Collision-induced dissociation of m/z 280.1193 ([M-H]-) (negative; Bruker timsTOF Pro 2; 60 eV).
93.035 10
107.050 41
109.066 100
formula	C14H19NO5
fragments	109.066 C7H9O-; 107.050 C7H7O-; 93.035 C6H5O-
smiles	CCc1cc(C)c(C(=O)N2CCOC(CC(=O)O)C2)o1
